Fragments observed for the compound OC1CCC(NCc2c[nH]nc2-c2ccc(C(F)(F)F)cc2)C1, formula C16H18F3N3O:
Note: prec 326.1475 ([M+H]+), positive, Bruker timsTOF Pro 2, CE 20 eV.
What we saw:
84.0811 [5%] / 102.0917 [100%] / 225.0640 [97%] / 326.1480 [40%]
